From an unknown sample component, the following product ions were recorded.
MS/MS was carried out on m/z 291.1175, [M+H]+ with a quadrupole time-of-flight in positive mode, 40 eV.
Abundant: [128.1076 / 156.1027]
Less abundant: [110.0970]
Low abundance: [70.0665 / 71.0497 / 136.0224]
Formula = C15H18N2O2S
Smiles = CCC(C(=O)O)N1CCCC1c1nc2ccccc2s1
